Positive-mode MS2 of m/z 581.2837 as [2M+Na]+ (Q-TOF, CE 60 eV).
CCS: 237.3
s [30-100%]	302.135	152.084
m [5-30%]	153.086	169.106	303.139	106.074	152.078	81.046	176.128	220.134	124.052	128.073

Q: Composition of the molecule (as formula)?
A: C15H21NO4
Q: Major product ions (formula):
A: 220.134 C13H18NO2+, 128.073 C6H10NO2+
Q: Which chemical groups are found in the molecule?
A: amide; methoxy; benzene ring; morpholine
Q: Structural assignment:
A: COC(OC)C(=O)N1CCOC(C)(c2ccccc2)C1
